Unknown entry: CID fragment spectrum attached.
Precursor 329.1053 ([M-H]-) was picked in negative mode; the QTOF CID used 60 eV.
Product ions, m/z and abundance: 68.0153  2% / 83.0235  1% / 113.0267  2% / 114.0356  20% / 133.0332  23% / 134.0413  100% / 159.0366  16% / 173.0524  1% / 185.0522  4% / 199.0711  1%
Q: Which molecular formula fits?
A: C16H15FN4O3
Q: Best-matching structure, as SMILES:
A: Cc1nnc(C2CN(C(=O)c3cc4c(F)cccc4[nH]3)CCO2)o1
